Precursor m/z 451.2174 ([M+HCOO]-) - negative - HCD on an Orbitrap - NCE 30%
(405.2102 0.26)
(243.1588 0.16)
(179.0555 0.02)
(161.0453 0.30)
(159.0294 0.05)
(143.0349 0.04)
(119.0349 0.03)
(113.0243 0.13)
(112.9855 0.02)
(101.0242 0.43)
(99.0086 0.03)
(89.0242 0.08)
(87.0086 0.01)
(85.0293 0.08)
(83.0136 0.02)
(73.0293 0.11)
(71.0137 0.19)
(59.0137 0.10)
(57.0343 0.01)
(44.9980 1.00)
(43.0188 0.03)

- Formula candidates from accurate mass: C13H27FN10O4 (-2.2 ppm), C21H31FN4OS (-2.6 ppm), C19H34O9 (-2.7 ppm), C13H32F2N6O4S (+4.5 ppm); 40 CHNOPSFCl formulas within 5 ppm
- Which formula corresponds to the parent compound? C19H34O9
- What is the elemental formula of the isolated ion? C20H35O11-
- Assign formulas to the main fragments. 243.1588 C13H23O4-, 161.0453 C6H9O5-, 101.0242 C4H5O3-, 71.0137 C3H3O2-, 44.9980 CHO2-
- Chemical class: Prenol lipids / Terpene glycosides
- Resolved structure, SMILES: CC1C(O)C(OC2OC(CO)C(O)C(O)C2O)CC(C)(C)C1(O)C=CC(C)O
- What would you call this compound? 2,4-Dihydroxy-4-[(1E)-3-hydroxy-1-buten-1-yl]-3,5,5-trimethylcyclohexyl beta-D-glucopyranoside
